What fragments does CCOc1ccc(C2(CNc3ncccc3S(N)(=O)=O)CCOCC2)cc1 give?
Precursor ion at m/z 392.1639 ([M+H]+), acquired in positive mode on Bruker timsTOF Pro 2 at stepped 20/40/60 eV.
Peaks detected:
BEGIN PEAKS
392.1642 -> 79
219.1390 -> 88
201.1284 -> 78
173.0972 -> 100
147.0816 -> 25
145.0659 -> 71
135.0817 -> 26
107.0500 -> 62
END PEAKS
Ion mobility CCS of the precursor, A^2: 190.6
